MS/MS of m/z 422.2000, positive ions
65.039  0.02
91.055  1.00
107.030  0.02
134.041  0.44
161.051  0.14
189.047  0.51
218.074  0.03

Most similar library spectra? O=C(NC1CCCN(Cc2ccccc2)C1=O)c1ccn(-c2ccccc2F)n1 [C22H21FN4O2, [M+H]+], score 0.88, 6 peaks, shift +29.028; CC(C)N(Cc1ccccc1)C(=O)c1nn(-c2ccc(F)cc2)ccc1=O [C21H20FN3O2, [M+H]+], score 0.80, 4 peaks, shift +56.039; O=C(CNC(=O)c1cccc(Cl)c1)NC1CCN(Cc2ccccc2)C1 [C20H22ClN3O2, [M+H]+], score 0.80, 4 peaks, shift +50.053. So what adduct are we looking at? [M+H]+. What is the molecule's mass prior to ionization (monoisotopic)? 421.1914. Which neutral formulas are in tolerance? C17H26F3N5O4 (-2.3 ppm), C23H24FN5O2 (+3.1 ppm), C18H33ClN3O4P (+7.1 ppm), C15H23F4N9O (-8.2 ppm); 112 CHNOPSFCl formulas within 10 ppm. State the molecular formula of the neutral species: C23H24FN5O2. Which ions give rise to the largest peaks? 218.074 C11H9FN3O+, 189.047 C10H6FN2O+, 161.051 C9H6FN2+, 91.055 C7H7+. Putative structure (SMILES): c1ccccc1CN(C)C(=O)N1CCN(C(=O)c2cncn2-c2ccc(F)cc2)CC1. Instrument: Bruker timsTOF Pro 2. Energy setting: 60 eV. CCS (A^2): 193.6.
